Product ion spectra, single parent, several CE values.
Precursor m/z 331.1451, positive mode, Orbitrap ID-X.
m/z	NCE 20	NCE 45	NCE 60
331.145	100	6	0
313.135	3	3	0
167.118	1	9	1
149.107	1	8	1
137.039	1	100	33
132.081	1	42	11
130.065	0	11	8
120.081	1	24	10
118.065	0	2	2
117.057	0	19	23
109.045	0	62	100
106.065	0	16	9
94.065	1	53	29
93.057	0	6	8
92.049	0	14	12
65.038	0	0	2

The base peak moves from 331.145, C18H20FN2O3+, at the lowest energy to 109.045, C7H6F+, at the highest.
ADDUCT	[M+H]+
FORMULA	C18H19FN2O3
SMILES	O=C(NCC(CO)Cc1cccnc1)C1Cc2cc(F)ccc2O1
